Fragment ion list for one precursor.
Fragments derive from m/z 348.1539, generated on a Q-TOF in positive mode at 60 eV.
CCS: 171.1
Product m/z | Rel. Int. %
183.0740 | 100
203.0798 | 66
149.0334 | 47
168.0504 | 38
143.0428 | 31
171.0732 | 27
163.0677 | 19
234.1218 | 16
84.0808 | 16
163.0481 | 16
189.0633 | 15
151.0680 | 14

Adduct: [M+H]+
Formula: C15H20F3N3O3
Smiles: CN(CC1CCc2nc(C(F)(F)F)cn2C1)C(=O)OC1CCOC1
Name: oxolan-3-yl N-methyl-N-{[2-(trifluoromethyl)-5H,6H,7H,8H-imidazo[1,2-a]pyridin-6-yl]methyl}carbamate
